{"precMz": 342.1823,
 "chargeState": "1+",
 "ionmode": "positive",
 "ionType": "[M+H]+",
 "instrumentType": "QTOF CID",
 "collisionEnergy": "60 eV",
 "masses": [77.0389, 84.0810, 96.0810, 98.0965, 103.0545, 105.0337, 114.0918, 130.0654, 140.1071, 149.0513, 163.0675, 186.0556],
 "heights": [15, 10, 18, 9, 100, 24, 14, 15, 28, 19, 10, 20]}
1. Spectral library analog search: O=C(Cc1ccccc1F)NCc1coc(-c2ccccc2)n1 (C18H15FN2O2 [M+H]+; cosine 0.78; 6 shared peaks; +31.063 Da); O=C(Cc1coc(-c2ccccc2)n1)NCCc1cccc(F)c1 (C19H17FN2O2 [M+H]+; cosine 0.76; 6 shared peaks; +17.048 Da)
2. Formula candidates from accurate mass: C19H23N3O3 (+3.2 ppm), C11H27N5O5S (+5.1 ppm), C15H29ClFNO4 (-5.5 ppm); 40 CHNOPSFCl formulas within 10 ppm
3. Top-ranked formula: C19H23N3O3
4. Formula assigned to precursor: C19H24N3O3+
5. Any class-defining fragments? 77.0389 = phenyl
6. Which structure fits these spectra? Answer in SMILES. O=C(Cc1coc(-c2ccccc2)n1)NCC1CN2CCCC2CO1
